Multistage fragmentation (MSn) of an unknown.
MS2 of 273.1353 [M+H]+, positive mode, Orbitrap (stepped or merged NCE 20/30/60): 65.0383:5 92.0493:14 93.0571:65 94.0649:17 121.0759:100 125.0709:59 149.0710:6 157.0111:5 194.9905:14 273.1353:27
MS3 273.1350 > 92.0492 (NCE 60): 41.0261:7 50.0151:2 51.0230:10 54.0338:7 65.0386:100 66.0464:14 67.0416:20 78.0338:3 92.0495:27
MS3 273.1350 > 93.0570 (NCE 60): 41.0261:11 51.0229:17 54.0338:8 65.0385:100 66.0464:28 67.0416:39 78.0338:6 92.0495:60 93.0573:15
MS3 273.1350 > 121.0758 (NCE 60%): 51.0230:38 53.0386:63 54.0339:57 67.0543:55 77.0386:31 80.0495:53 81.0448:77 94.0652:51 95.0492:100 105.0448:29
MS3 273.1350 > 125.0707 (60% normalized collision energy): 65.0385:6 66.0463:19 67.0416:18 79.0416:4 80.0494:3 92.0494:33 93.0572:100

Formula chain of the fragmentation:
C14H17N4O2+ -(C8H11N3O2)-> C6H6N+
C14H17N4O2+ -(C8H10N3O2)-> C6H7N+
C14H17N4O2+ -(C7H8N2O2)-> C7H9N2+
C14H17N4O2+ -(C8H8N2O)-> C6H9N2O+
{"formula": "C14H16N4O2", "smiles": "O=C(NOCc1cccnc1)C1CCCc2cn[nH]c21"}
